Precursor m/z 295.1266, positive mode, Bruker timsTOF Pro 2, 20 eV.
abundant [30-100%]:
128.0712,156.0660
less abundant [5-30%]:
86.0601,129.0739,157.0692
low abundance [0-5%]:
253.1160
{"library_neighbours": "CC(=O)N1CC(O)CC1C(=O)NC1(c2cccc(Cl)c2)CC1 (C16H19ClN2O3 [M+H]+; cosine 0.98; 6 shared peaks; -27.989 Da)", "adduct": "[M+H]+", "formula": "C12H17F3N2O3", "neutral_losses": "C2H2O (ketene) to 253.1160", "name": "(2R,4S)-1-acetyl-N-(1-cyclopropyl-2,2,2-trifluoroethyl)-4-hydroxypyrrolidine-2-carboxamide", "smiles": "CC(=O)N1CC(O)CC1C(=O)NC(C1CC1)C(F)(F)F"}
